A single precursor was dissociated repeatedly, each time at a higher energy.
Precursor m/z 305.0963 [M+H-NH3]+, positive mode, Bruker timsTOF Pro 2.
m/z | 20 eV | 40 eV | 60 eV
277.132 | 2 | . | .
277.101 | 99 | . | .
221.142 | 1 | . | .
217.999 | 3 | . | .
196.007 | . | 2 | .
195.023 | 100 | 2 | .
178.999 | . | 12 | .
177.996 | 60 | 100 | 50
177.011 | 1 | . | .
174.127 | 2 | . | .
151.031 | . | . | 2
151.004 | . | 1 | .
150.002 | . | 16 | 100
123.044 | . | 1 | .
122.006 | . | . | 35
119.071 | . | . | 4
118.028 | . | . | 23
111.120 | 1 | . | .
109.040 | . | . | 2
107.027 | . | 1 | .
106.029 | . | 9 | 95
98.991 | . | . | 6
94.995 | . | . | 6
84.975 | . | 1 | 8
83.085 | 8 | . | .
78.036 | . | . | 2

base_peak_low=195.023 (C8H7N2O2S+); base_peak_high=150.002 (C7H4NOS+)
{"formula": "C15H19N3O3S", "smiles": "CCC(NC(=O)c1csc(-c2ccoc2)n1)(C(N)=O)C(C)C"}
